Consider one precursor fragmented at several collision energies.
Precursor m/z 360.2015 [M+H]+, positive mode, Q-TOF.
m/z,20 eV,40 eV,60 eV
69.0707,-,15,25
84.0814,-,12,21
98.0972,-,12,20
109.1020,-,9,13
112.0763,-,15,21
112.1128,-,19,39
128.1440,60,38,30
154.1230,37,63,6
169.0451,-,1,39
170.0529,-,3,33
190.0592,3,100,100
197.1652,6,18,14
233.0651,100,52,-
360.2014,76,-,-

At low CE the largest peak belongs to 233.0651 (C8H8F3N4O+); by high CE, 190.0592 (C7H7F3N3+) is largest.
Main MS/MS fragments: 233.0651 C8H8F3N4O+, 197.1652 C11H21N2O+, 190.0592 C7H7F3N3+, 170.0529 C7H6F2N3+, 154.1230 C9H16NO+, 128.1440 C8H18N+, 112.1128 C7H14N+, 112.0763 C6H10NO+. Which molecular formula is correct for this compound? C16H24F3N5O. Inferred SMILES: CC1(C)CCCN(C(=O)NCCNc2nccc(C(F)(F)F)n2)CC1.
